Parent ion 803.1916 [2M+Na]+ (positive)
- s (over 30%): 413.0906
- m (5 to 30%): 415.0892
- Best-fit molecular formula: C17H16ClFN6O2
- Instrument: Bruker timsTOF Pro 2
- Which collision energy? 40 eV
- Collision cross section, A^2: 279.7
